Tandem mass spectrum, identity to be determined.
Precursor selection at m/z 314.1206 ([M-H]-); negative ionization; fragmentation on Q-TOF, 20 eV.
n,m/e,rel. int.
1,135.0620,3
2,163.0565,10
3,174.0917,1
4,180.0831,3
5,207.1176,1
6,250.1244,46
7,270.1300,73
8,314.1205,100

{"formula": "C18H18FNO3", "smiles": "CC(Cc1cccc(F)c1)C(=O)NCc1ccc(C(=O)O)cc1"}
